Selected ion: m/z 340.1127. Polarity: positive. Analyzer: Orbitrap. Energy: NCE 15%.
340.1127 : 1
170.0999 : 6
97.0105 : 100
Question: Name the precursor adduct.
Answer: [M+H]+
Question: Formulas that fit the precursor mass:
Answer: C17H22ClNO2S (-1.6 ppm), C12H16F3N3O5 (+3.6 ppm), C8H21ClF2N5O3P (+4.6 ppm); 38 CHNOPSFCl formulas within 5 ppm
Question: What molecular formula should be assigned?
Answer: C17H22ClNO2S
Question: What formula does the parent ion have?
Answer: C17H23ClNO2S+
Question: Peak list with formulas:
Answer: 97.0105 C5H5S+
Question: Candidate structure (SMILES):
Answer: CCC(C)NCc1cc(Cl)c(OCc2cccs2)c(OC)c1
